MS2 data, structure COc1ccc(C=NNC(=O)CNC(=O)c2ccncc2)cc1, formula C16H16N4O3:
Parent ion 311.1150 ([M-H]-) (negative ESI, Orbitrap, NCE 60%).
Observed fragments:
**strong** 41.9980 [CNO-] 71.0245 [C2H3N2O-] 117.0452 [C7H5N2-] 118.0291 [C7H4NO-] 133.0400 [C7H5N2O-] 134.0478 [C7H6N2O-] 161.0348 [C8H5N2O2-]
**medium** 99.0193 [C3H3N2O2-] 121.0400 [C6H5N2O-] 135.0557 [C7H7N2O-]
**weak** 178.0610 [C8H8N3O2-]
